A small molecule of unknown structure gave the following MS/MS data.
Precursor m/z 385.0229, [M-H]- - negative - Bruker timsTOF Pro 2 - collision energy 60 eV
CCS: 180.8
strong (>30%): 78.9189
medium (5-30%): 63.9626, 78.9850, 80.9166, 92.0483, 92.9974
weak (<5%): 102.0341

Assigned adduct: [M-H]-. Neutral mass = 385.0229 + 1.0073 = 386.0302 Da.
The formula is C15H19BrN2O3S (+0.5 ppm, RDBE 7).
Key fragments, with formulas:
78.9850 CH3O2S-, loss of C14H15BrN2O
78.9189 Br-, loss of C15H18N2O3S; bromide
63.9626 O2S-, loss of C15H18BrN2O
We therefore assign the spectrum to O=C(CN1CCS(=O)(=O)CC1)NC1(c2ccc(Br)cc2)CC1, a compound of formula C15H19BrN2O3S.
